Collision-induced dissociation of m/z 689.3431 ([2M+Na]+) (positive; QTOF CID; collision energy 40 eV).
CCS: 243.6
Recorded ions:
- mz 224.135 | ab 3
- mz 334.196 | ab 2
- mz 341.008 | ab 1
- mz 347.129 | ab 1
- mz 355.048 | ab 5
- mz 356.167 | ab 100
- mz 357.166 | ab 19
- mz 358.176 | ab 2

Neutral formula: C14H22F3N5O. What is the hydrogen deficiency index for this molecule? 5.
